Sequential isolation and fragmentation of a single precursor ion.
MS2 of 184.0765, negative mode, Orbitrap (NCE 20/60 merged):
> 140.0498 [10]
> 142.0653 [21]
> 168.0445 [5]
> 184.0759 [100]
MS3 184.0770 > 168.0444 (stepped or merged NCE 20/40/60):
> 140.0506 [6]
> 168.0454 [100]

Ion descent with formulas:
C12H10NO- -(CH4)-> C11H6NO-
Selected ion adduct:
[M-H]-
What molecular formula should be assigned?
C12H11NO
Translate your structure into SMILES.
CC(=O)C=Cc1c[nH]c2ccccc12
